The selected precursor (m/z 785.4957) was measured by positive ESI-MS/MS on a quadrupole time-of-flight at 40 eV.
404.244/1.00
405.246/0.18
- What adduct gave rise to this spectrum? [2M+Na]+
- Neutral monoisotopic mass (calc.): 381.2529
- What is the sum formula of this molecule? C22H31N5O
